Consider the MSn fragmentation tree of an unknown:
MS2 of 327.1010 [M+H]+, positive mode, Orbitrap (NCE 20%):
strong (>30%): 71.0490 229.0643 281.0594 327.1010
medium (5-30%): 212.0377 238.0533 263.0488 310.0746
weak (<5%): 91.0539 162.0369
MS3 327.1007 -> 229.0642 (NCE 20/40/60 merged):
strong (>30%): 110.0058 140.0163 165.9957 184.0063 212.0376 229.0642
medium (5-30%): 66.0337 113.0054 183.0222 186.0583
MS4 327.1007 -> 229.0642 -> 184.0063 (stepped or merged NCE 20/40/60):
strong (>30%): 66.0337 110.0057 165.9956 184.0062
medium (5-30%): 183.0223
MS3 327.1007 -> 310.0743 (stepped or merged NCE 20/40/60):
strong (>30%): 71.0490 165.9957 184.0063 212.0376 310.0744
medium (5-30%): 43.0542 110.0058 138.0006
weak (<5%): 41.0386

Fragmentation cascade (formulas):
C14H19N2O5S+ -(C5H6O2)-> C9H13N2O3S+ -(C2H7N)-> C7H6NO3S+
C14H19N2O5S+ -(H3N)-> C14H16NO5S+
1. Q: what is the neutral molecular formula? C14H18N2O5S
2. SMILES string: CCOC(=O)c1sc(NC(=O)C2CCCO2)c(C(N)=O)c1C
